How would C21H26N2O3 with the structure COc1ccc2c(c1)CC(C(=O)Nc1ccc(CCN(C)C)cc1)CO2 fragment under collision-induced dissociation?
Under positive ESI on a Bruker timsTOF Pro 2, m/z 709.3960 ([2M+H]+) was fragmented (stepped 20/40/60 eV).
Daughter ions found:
>30% at m/z 355.201 [C21H27N2O3+].
5-30% at m/z 120.082 [C8H10N+], 310.145 [C19H20NO3+].
<5% at m/z 163.075 [C10H11O2+].
CCS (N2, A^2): 257.2
